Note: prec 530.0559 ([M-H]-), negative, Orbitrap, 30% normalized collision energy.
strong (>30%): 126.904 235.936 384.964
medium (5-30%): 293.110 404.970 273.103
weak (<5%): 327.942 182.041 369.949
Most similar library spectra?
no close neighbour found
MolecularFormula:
C21H21F3IN3O2
Label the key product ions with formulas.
327.942 C12H5F2IN-
What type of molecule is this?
Benzoic acids and derivatives
Does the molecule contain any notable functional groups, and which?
amide, alcohol, secondary amine, aniline nitrogen, benzene ring, piperidine, aryl fluoride
Title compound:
Cobimetinib
Molecular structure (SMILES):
c1c(I)ccc(Nc2c(C(=O)N3CC(O)(C4CCCCN4)C3)ccc(F)c2F)c1F
